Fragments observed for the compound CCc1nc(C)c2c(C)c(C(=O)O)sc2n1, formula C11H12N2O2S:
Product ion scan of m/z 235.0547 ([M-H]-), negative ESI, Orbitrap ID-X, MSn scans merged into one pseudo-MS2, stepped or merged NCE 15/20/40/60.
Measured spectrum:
57.975 5
176.041 4
189.049 6
191.064 100
235.054 5
